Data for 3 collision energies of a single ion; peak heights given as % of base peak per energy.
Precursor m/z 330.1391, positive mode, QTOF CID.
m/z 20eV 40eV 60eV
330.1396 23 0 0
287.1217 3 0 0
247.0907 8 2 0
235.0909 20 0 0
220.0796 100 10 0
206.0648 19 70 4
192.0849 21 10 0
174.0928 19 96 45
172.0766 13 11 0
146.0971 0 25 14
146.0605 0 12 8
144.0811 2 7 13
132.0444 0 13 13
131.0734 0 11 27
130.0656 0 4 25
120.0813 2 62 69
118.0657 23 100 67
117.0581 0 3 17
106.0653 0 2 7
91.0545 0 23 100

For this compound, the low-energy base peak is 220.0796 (C12H14NOS+) and the high-energy base peak is 91.0545 (C7H7+).
{"adduct": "[M+H]+", "fragments": "220.0796 C12H14NOS+, 206.0648 C11H12NOS+, 192.0849 C11H14NS+, 174.0928 C11H12NO+, 172.0766 C11H10NO+, 146.0971 C10H12N+, 146.0605 C9H8NO+, 144.0811 C10H10N+", "formula": "C16H19N5OS", "smiles": "C(SC1CCN(c2ccc(C)cc2)C1=O)c1nnnn1C1CC1"}
